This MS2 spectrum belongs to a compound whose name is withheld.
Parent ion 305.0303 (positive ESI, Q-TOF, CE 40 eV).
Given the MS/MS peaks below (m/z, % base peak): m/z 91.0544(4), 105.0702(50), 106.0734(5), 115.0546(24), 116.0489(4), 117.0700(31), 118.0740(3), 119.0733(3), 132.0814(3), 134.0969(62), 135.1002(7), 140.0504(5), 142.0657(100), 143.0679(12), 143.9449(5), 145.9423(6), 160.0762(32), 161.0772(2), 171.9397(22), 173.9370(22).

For [M+H]+ the neutral molecule weighs 305.0303 - 1.0073 = 304.0230.
Allowing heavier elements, C14H13BrN2O fits at +6.2 ppm (RDBE 9).
Interpreting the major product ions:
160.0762 C10H10NO+, loss of C4H4BrN
142.0657 C10H8N+, loss of C4H6BrNO
134.0969 C9H12N+, loss of C5H2BrNO
117.0700 C9H9+, loss of C5H5BrN2O
105.0702 C8H9+, loss of C6H5BrN2O
Final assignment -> 2-(4-bromo-1H-pyrrole-2-carbonyl)-1,2,3,4-tetrahydroisoquinoline, C14H13BrN2O, N1(C(=O)c2cc(Br)c[nH]2)CCc2ccccc2C1
